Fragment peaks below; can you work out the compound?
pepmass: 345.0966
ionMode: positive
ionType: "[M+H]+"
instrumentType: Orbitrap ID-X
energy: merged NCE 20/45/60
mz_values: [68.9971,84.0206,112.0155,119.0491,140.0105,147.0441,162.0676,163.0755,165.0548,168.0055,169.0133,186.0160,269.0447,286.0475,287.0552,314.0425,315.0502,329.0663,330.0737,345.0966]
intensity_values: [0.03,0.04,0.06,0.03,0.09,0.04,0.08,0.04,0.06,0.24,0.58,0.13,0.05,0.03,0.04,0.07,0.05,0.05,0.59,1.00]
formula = C18H16O7
rdbe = 11
class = O-methylated flavonoids
groups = phenol; methoxy; benzene ring
smiles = COc1ccc(-c2cc(=O)c3c(O)c(OC)c(O)cc3o2)cc1OC
name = Eupatilin
